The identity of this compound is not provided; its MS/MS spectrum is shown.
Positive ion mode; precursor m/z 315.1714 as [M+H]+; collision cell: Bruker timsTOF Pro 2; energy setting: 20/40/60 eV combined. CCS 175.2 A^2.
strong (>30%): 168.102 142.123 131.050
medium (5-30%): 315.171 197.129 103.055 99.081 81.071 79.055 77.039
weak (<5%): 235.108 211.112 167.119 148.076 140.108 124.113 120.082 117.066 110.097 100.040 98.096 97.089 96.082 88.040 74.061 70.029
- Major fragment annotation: 197.129 C10H17N2O2+; 168.102 C9H14NO2+; 142.123 C8H16NO+; 131.050 C9H7O+; 103.055 C8H7+; 81.071 C6H9+; 79.055 C6H7+; 77.039 C6H5+
- Peak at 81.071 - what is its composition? C6H9+
- Single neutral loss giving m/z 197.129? C8H6O
- Do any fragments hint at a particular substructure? 77.039 = phenyl
- What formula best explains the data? C18H22N2O3
- double_bond_equivalents: 9
- What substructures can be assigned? urea, benzene ring, morpholine, furan
- Proposed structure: O=C(NCc1coc2ccccc12)N1CCOC2(CCCC2)C1
